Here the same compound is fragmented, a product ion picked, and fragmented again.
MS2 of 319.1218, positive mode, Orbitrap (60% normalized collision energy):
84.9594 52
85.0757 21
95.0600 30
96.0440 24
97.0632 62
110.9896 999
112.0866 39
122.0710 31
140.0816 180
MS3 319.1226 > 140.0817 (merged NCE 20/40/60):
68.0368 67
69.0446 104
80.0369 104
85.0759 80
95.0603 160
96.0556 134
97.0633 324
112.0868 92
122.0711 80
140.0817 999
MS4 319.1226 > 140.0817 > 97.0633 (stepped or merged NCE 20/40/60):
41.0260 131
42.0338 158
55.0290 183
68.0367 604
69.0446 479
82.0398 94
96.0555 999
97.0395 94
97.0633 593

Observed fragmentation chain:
C15H19N4O2S+ -(C9H9NOS)-> C6H10N3O+ -(C2H3O)-> C4H7N3+
{"adduct": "[M+H]+", "formula": "C15H18N4O2S", "smiles": "CN(C)c1cncc(OC2CCN(C(=O)c3cccs3)C2)n1"}
